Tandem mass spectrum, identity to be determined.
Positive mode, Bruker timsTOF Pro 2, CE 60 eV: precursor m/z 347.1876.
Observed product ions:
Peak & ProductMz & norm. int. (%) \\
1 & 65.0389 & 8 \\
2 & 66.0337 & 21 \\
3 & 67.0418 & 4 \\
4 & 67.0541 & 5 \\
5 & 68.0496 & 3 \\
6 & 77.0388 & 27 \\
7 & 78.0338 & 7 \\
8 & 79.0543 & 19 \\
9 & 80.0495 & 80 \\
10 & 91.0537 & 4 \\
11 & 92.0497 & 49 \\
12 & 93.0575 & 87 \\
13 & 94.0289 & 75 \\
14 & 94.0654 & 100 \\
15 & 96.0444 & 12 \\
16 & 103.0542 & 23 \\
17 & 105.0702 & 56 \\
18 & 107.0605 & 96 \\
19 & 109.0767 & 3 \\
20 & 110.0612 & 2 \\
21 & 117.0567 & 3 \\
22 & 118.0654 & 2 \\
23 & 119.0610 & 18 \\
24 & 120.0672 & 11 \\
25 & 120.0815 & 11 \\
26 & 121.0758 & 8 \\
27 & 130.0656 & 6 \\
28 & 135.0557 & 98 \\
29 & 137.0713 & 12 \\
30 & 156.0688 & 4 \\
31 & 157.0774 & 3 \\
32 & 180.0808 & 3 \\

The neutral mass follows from [M+H]+ as 347.1876 - 1.0073 = 346.1803 Da.
Accurate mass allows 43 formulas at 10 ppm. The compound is C21H22N4O (+2.8 ppm, 13 rings plus double bonds).
Diagnostic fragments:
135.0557 C7H7N2O+, loss of C14H16N2
107.0605 C6H7N2+, loss of C15H16N2O
105.0702 C8H9+, loss of C13H14N4O
103.0542 C8H7+, loss of C13H16N4O
94.0654 C6H8N+, loss of C15H15N3O
93.0575 C6H7N+, loss of C15H16N3O
92.0497 C6H6N+, loss of C15H17N3O
80.0495 C5H6N+, loss of C16H17N3O
77.0388 C6H5+, loss of C15H18N4O; phenyl
Parts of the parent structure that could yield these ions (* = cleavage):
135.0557 *C(=O)c1cnc(C)nc1C
107.0605 *c1cnc(C)nc1C
105.0702 *CCc1ccccc1
103.0542 *CCc1ccccc1
Match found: C21H22N4O / Cc1ncc(C(=O)N(CCc2ccccc2)Cc2cccnc2)c(C)n1
